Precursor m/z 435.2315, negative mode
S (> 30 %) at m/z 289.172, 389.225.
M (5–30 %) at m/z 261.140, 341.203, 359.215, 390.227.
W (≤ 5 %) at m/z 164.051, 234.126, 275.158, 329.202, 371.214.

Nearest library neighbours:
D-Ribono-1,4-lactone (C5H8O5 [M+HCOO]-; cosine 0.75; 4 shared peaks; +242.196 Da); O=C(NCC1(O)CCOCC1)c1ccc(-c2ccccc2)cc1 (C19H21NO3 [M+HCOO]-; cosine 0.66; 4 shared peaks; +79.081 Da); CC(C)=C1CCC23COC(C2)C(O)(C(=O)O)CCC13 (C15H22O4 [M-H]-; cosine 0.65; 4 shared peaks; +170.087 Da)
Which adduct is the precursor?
[M+HCOO]-
What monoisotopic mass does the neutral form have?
390.2319
Formulas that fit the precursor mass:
C22H31FN2O3 (+3.7 ppm), C25H30N2O2 (+6.6 ppm), C19H33ClF2N4 (-7.4 ppm), C15H34F3N4O2P (-9.9 ppm); 48 CHNOPSFCl formulas within 10 ppm
Formula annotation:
C22H31FN2O3
What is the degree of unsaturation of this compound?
8
Proposed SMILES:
O=C(CN1CCOC2(CCOCC2)C1)NC(c1ccc(F)cc1)C1CCCC1
Instrument:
Bruker timsTOF Pro 2
Collision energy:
40 eV
Collision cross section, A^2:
204.3
